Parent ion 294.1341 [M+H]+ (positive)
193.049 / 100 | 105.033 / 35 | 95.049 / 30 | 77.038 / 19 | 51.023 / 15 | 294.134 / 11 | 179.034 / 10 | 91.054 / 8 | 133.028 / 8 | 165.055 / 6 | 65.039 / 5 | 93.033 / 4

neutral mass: 293.1263
candidate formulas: C15H19NO5 (+1.7 ppm), C8H16F5N5O (-2.3 ppm), C13H21F2NO2S (+2.4 ppm), C10H20ClN5O3 (+4.6 ppm); 11 CHNOPSFCl formulas within 5 ppm
formula: C15H19NO5
precursor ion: C15H20NO5+
fragments: 193.049 C10H9O4+; 179.034 C9H7O4+; 133.028 C8H5O2+; 105.033 C7H5O+; 95.049 C6H7O+; 91.054 C7H7+; 77.038 C6H5+; 51.023 C4H3+
smiles: COc1cc(C)c(C(=O)NCC2CCCO2)cc1C(=O)O
instrument: Orbitrap ID-X, MSn scans merged into one pseudo-MS2
collision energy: NCE 15/20/40/60 merged
